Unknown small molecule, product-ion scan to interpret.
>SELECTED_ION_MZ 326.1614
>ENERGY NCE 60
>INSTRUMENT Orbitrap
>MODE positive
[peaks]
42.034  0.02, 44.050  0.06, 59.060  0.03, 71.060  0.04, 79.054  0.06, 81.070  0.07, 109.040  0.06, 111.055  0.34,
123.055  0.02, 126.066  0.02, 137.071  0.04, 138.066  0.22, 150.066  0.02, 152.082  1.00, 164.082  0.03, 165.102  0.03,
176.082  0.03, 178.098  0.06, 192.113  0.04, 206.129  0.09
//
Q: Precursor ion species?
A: [M+H]+
Q: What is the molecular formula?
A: C17H19N5O2
Q: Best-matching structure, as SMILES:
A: COc1cc(N2CCCC(COc3cc(C#N)ccn3)C2)ncn1
Q: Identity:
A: 2-{[1-(6-methoxypyrimidin-4-yl)piperidin-3-yl]methoxy}pyridine-4-carbonitrile
